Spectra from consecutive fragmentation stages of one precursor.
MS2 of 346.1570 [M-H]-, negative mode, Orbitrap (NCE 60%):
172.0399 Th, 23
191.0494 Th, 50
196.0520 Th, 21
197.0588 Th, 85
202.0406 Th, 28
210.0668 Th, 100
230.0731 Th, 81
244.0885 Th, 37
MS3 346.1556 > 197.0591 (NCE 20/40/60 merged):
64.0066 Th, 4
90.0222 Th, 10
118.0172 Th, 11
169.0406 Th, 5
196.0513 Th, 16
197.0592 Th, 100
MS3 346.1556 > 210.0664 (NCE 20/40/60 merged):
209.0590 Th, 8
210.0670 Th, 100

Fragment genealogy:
C18H21FN3O3- -(C7H14FO2)-> C11H7N3O-
C18H21FN3O3- -(C6H13FO2)-> C12H8N3O-
FORMULA: C18H22FN3O3
CLASS: Organoheterocyclic compounds > Quinolines and derivatives > Quinoline carboxylic acids
SMILES: CCn1cc(C(=O)O)c(=O)c2c(N)c(F)c(NC3CCCCC3)cc21
